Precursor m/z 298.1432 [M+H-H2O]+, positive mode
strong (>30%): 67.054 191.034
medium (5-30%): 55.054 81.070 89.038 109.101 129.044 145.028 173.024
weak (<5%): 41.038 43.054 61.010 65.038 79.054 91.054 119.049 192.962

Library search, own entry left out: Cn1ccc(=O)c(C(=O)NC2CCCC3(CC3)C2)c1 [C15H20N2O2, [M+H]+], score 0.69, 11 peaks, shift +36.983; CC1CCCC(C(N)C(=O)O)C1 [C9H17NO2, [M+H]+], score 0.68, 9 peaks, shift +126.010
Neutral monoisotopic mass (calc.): 315.1471
Formulas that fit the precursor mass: C18H21NO4 (-1.8 ppm), C10H23ClFN5O3 (-2.7 ppm), C11H18FN7O3 (+3.1 ppm), C11H21N7O2S (-4.0 ppm), C12H27Cl2N3O2 (-4.9 ppm); 18 CHNOPSFCl formulas within 5 ppm
Top-ranked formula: C18H21NO4
What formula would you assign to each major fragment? 109.101 C8H13+, 81.070 C6H9+, 67.054 C5H7+
Propose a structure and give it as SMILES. C1CCCC(O)(CNC(=O)c2cc3ccccc3oc2=O)CC1
MS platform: Orbitrap ID-X
CE: 60% (normalized)
